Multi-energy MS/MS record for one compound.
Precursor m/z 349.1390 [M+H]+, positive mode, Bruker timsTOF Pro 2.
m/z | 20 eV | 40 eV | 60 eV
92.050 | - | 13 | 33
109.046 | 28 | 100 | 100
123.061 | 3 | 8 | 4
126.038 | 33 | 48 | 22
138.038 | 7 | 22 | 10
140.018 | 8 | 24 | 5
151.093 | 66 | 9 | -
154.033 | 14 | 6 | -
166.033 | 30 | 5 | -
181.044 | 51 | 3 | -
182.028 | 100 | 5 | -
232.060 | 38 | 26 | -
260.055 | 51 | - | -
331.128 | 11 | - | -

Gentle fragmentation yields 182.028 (C8H8NO2S+) as the main ion, while stronger fragmentation makes 109.046 (C7H6F+) the main ion.
Which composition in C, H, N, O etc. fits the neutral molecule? C18H21FN2O2S
Can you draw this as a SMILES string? c1cc(F)ccc1C(NC(=O)CS(=O)c1ccc(C)cn1)C(C)C
